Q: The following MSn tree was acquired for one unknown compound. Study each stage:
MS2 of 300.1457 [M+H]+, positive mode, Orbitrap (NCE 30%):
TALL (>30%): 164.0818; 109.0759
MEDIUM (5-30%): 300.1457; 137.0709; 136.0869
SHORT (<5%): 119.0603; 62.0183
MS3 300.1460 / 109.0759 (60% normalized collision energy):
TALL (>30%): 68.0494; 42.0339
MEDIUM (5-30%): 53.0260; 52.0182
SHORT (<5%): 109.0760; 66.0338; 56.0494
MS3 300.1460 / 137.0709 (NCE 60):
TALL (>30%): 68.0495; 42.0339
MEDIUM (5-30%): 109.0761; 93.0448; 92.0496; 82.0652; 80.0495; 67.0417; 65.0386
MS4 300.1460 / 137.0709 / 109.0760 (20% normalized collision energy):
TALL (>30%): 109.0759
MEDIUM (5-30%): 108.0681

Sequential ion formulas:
C15H18N5O2+, minus C9H9N3O2 gives C6H9N2+
C15H18N5O2+, minus C8H9N3O gives C7H9N2O+, minus CO gives C6H9N2+
Formula: C15H17N5O2
Smiles: Cc1nn(C)cc1CC(=O)Nc1cn(C)nc1-c1ccco1
